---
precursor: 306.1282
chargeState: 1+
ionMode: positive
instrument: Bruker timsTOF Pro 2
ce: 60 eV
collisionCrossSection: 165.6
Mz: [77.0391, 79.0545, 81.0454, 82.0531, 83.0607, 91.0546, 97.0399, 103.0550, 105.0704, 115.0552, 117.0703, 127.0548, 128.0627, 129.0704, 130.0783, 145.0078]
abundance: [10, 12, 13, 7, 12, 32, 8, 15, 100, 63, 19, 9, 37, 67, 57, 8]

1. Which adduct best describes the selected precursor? [M+H]+
2. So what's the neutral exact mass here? 305.1198
3. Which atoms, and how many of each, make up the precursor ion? C15H20N3O2S+
4. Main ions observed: 130.0783 C10H10+, 129.0704 C10H9+, 128.0627 C10H8+, 115.0552 C9H7+, 105.0704 C8H9+
5. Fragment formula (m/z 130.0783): C10H10+
6. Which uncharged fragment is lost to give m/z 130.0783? C5H10N3O2S
7. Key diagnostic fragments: 91.0546 = benzyl/tropylium, 77.0391 = phenyl
8. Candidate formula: C15H19N3O2S
9. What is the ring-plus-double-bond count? 8
10. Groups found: sulfonamide; benzene ring; pyrrolidine; pyrazole
11. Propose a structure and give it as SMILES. c1cc(S(=O)(=O)N2CCCC2c2cccc(C)c2)n(C)n1
